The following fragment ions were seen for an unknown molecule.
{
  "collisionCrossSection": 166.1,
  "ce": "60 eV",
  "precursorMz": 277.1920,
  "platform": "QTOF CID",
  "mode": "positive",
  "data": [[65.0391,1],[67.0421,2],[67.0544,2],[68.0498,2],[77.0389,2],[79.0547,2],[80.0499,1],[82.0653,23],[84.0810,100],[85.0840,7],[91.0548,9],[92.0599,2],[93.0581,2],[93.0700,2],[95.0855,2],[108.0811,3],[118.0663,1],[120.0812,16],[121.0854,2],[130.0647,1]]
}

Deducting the [M+H]+ adduct from the precursor gives 277.1920 - 1.0073 = 276.1847 Da.
10 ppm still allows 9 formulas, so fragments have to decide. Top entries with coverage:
C13H25FN2O3 -0.7 ppm, 80%
C16H24N2O2 +3.4 ppm, 95%
C9H21FN8O +9.0 ppm, 85%
Final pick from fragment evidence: C16H24N2O2, at +3.4 ppm, RDBE 6.
Fragments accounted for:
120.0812 C8H10N+, loss of C8H15NO2
91.0548 C7H7+, loss of C9H18N2O2
84.0810 C5H10N+, loss of C11H15NO2
82.0653 C5H8N+, loss of C11H17NO2
Portions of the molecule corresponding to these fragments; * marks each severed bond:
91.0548 *c1ccccc1C
Hit: 2-[2-(2-hydroxypropyl)pyrrolidin-1-yl]-N-(2-methylphenyl)acetamide, C16H24N2O2, Cc1ccccc1NC(=O)CN1CCCC1CC(C)O
